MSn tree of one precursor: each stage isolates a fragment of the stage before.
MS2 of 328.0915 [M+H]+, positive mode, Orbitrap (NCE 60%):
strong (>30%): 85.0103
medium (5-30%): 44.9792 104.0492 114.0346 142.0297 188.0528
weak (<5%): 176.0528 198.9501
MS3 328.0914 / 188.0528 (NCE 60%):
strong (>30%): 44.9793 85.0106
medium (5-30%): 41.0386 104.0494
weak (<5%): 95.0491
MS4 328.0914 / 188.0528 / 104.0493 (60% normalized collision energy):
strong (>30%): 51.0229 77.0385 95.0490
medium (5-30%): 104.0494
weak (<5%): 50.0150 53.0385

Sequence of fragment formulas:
C17H15FN3OS+, minus C6H5FN2O gives C11H10NS+
What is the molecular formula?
C17H14FN3OS
Resolved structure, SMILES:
O=C(NCCc1csc(-c2ccccc2)n1)c1ccc(F)cn1
